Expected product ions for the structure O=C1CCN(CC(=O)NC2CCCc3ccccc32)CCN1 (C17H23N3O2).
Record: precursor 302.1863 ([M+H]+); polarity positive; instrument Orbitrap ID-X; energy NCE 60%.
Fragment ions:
strong (>30%): 91.0538 [C7H7+] 131.0851 [C10H11+]
medium (5-30%): 85.0756 [C4H9N2+] 98.0596 [C5H8NO+] 116.0617 [C9H8+] 129.0695 [C10H9+]
weak (<5%): 44.0493 [C2H6N+] 55.0176 [C3H3O+] 56.0492 [C3H6N+] 72.0440 [C3H6NO+] 101.0705 [C4H9N2O+]
